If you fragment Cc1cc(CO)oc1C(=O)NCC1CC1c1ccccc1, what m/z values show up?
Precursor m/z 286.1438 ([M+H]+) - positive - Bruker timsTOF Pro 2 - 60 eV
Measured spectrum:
Intense, above 30% of base peak: 91.055
Moderate, 5-30%: 83.050	115.055	116.062	128.062	129.069	139.039
